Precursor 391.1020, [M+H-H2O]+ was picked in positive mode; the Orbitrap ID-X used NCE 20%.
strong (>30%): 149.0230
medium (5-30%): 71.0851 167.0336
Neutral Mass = 408.1052
Candidate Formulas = C20H19ClF2N2O3 (+0.2 ppm), C19H11F3N8 (-1.4 ppm), C16H23ClF5O2P (+2.1 ppm), C15H20Cl2F2N6O (+2.2 ppm), C12H18ClFN8O5 (-4.9 ppm); 104 CHNOPSFCl formulas within 5 ppm
Formula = C20H19ClF2N2O3
Smiles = O=C(c1ccc(F)cc1)N1CCCN(C(=O)C(O)c2ccc(Cl)cc2F)CC1
